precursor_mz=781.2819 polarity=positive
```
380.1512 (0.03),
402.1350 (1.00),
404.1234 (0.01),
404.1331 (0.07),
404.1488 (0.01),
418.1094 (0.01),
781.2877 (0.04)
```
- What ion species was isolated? [2M+Na]+
- Formula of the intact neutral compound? C19H25NO5S
- Assigned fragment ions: 402.1350 C19H25NNaO5S+
- MS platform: Bruker timsTOF Pro 2
- Energy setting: 20 eV
- CCS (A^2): 276.8
